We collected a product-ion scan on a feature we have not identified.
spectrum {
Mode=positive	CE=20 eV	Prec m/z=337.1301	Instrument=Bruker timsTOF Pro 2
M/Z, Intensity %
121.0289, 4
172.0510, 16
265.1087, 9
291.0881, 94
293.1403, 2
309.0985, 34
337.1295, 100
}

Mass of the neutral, [M+H]+ basis: 337.1301 - 1.0073 = 336.1228 Da
Mass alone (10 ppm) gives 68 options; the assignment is C18H16N4O3, error +1.7 ppm, RDBE 13.
Going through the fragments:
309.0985 C16H13N4O3+, loss of ethylene (C2H4)
291.0881 C16H11N4O2+, loss of ethanol (C2H6O)
265.1087 C15H13N4O+, loss of C3H4O2
172.0510 C9H6N3O+, loss of C9H11NO2
121.0289 C7H5O2+, loss of C11H12N4O
Everything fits CCOC(=O)c1ccc(NC(=O)c2ccc(-n3cncn3)cc2)cc1, a C18H16N4O3 molecule.
